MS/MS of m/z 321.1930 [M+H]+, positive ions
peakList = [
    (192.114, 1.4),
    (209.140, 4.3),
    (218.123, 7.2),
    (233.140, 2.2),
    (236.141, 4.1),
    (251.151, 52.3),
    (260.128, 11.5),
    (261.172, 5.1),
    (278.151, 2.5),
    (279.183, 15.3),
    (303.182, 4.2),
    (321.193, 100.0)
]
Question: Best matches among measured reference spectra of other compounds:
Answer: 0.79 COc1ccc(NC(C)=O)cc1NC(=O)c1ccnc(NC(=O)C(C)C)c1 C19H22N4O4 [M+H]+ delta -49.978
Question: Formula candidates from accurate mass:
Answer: C16H24N4O3 (+2.8 ppm), C15H29ClN2O3 (-3.0 ppm), C11H25ClN8O (+5.4 ppm), C15H28O7 (+6.9 ppm), C16H27ClF2N2 (+8.2 ppm); 19 CHNOPSFCl formulas within 10 ppm
Question: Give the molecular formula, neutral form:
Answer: C16H24N4O3
Question: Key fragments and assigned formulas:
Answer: 279.183 C14H23N4O2+; 261.172 C14H21N4O+; 251.151 C12H19N4O2+
Question: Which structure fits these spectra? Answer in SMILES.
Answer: CC(=O)N1CCN(c2nc(OC)ccc2NC(=O)C(C)C)CC1
Question: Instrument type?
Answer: Bruker timsTOF Pro 2
Question: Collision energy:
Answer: 20 eV
